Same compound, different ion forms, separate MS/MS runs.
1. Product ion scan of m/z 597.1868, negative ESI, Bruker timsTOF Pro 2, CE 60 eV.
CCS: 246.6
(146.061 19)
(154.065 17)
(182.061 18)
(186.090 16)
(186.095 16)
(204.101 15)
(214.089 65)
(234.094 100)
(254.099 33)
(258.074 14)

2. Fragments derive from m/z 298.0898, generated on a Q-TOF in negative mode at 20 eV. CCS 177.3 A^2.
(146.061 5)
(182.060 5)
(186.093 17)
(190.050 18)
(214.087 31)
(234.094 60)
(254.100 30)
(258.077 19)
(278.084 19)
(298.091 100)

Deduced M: 299.0970 from 597.1868 as [2M-H]-, 299.0971 from 298.0898 as [M-H]-.
{"formula": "C14H15F2NO4", "fragments": "from the [2M-H]- precursor, 234.094 C13H13FNO2-, 146.061 C9H8NO-", "smiles": "COCc1cc(NC(=O)C2(C)CC2(F)F)cc(C(=O)O)c1", "name": "3-(2,2-difluoro-1-methylcyclopropaneamido)-5-(methoxymethyl)benzoic acid"}
